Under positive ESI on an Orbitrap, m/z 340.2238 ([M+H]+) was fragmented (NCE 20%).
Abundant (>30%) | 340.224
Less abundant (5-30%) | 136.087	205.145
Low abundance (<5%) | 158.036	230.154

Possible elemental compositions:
C18H25N7 (-1.8 ppm), C15H34NO5P (-2.8 ppm), C15H34FN3S2 (-3.8 ppm); 11 CHNOPSFCl formulas within 5 ppm
Deduce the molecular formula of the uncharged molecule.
C18H25N7
What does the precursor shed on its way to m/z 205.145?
C7H9N3
Structure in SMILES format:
C1CN(c2ccc(C)nn2)CCN1c1nc(C)cc(N2CCCC2)n1
